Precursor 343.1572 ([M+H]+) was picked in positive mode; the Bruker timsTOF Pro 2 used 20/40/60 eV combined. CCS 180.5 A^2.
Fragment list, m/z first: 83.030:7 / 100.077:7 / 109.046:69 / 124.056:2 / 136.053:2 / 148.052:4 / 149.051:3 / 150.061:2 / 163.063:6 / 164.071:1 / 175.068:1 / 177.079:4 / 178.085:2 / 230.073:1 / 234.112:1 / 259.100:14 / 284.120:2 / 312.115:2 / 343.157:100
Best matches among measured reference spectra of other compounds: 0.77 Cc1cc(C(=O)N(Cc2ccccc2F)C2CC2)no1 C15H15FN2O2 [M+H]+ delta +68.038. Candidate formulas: C9H21F2N8O2P (+1.8 ppm), C18H19FN4O2 (+2.1 ppm), C13H20ClFN8 (+4.6 ppm), C14H28Cl2N2O3 (+6.5 ppm), C14H15FN10 (+10.0 ppm); 57 CHNOPSFCl formulas within 10 ppm. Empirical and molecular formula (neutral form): C18H19FN4O2. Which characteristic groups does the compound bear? benzene ring, pyrimidine, aryl fluoride. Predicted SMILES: c1ccc(F)cc1CN(CC1CCCO1)c1ncnc2onc(C)c12.
